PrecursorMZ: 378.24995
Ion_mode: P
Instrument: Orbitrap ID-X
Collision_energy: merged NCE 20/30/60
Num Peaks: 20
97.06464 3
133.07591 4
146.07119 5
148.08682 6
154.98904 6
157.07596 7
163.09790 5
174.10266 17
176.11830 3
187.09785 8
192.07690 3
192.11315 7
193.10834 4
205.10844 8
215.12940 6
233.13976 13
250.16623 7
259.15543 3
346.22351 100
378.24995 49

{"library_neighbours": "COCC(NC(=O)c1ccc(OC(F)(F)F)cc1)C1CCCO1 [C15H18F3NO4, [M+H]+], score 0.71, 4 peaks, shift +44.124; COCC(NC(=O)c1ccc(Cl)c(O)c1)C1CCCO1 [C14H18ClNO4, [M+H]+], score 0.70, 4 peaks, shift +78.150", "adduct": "[M+H]+", "neutral_mass": "377.2427", "formula": "C19H31N5O3", "fragments": "346.22351 C18H28N5O2+; 233.13976 C12H17N4O+; 205.10844 C10H13N4O+; 187.09785 C10H11N4+; 174.10266 C10H12N3+", "smiles": "CNC(=O)c1nc(C)c(C)c(N2CCC(NCC3(OC)CCOCC3)C2)n1"}
